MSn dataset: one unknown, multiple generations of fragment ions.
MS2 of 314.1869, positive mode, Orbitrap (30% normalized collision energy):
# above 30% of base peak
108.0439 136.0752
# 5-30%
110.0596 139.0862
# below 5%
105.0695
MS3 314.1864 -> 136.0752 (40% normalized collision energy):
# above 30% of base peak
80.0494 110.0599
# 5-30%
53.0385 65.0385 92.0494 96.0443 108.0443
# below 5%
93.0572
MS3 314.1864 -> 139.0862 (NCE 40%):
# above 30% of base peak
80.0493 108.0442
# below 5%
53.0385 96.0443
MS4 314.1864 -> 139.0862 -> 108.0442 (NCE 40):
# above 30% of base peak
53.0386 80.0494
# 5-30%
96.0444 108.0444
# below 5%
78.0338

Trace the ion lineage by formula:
C18H24N3O2+ -(C10H14N2O)-> C8H10NO+
C18H24N3O2+ -(C11H13NO)-> C7H11N2O+ -(CH5N)-> C6H6NO+
Question: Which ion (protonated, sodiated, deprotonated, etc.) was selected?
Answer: [M+H]+
Question: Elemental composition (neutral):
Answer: C18H23N3O2
Question: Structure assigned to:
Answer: 3-[(2-ETHOXYPYRIDIN-3-YL)METHYL]-3-METHYL-1-(2-PHENYLETHYL)UREA
Question: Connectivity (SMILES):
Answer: CCOc1ncccc1CN(C)C(=O)NCCc1ccccc1
